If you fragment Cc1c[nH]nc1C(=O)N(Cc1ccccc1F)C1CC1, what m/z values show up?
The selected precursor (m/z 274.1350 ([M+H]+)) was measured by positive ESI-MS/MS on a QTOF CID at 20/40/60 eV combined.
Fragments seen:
moz = { 83.0296, 109.0448, 149.0762, 166.1029, 217.0770, 274.1353 };
ab = { 12, 100, 5, 17, 2, 3 };
assignment = ["", "C7H6F+", "C10H10F+", "C10H13FN+", "C12H10FN2O+", "C15H17FN3O+"]
